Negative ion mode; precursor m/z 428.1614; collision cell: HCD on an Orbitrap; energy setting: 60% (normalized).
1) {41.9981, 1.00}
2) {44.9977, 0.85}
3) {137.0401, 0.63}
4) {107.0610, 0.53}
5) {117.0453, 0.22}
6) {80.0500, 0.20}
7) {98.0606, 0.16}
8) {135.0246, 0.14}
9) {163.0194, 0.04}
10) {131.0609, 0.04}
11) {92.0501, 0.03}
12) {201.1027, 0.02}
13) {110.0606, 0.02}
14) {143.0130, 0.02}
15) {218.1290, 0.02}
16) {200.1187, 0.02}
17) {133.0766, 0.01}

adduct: [M+HCOO]-
neutral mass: 383.1645
formula: C21H22FN3O3
fragments: 117.0453 C7H5N2-; 107.0610 C6H7N2-; 41.9981 CNO-
diagnostic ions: 41.9981 = cyanate
smiles: NC(=O)C1CCN(c2ccccc2NC(=O)C2Cc3cc(F)ccc3O2)CC1
